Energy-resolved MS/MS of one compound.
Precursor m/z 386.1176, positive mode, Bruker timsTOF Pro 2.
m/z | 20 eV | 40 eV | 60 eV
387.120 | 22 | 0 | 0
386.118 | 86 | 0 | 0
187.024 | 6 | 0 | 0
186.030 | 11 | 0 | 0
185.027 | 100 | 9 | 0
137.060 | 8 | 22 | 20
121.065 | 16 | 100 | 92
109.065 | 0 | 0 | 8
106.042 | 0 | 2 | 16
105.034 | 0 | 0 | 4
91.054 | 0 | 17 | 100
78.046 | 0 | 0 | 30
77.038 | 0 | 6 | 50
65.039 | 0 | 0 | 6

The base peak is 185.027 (C8H9O3S+) when the collision energy is low and 91.054 (C7H7+) when it is high.
Adduct	[M+H]+
Fragments	185.027 C8H9O3S+; 121.065 C8H9O+; 91.054 C7H7+; 78.046 C6H6+; 77.038 C6H5+
Formula	C19H19N3O4S
Smiles	c1c(-c2nnc(NS(=O)(=O)c3ccc(OC)cc3C)o2)ccc2c1CCC2
Name	N-[5-(2,3-dihydro-1H-inden-5-yl)-1,3,4-oxadiazol-2-yl]-4-methoxy-2-methylbenzene-1-sulfonamide
